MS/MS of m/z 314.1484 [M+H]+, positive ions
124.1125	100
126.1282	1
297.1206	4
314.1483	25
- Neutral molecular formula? C15H18F3N3O
- Key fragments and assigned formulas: 297.1206 C15H16F3N2O+, 124.1125 C8H14N+
- Hydrogen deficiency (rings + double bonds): 7
- What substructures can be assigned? amide, primary amine, pyridine, trifluoromethyl
- Structure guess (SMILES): NC1CC12CCC(NC(=O)c1cc(C(F)(F)F)ccn1)CC2
- Instrument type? Bruker timsTOF Pro 2
- Which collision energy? 20 eV
- CCS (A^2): 172.9
